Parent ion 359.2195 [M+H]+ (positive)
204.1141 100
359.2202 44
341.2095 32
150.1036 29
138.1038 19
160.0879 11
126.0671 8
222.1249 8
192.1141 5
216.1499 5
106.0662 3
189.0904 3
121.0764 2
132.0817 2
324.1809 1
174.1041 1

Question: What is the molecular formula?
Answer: C18H26N6O2
Question: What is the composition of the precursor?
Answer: C18H27N6O2+
Question: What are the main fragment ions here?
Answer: 341.2095 C18H25N6O+; 204.1141 C11H14N3O+; 160.0879 C9H10N3+; 150.1036 C8H12N3+; 138.1038 C7H12N3+
Question: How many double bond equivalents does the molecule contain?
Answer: 9
Question: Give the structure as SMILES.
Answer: C1COCc2nnc(C3CC(O)C(CNc4nc(C)nc(C)c4C)C3)n21
Question: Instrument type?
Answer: Bruker timsTOF Pro 2
Question: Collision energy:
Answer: 40 eV
Question: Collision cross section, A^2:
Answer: 187.8
